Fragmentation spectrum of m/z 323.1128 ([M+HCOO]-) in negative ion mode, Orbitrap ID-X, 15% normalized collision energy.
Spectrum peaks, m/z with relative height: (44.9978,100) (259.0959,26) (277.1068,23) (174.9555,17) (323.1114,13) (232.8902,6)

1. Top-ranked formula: C15H18O5
2. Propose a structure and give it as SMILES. c1cc(C2OC(=O)C(O)C3=C(C)C(O)CCC32C)co1
3. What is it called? dictamdiol A
